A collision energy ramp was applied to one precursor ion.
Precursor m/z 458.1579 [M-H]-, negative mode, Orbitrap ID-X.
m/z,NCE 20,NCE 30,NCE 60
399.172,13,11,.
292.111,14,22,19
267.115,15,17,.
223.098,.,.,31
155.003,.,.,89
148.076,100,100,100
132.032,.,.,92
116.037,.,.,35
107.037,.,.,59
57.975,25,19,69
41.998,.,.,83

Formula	C23H29N3O3S2
Smiles	CN(C1CCCCC1)S(=O)(=O)c1ccc(NC(=S)NC(=O)CCc2ccccc2)cc1
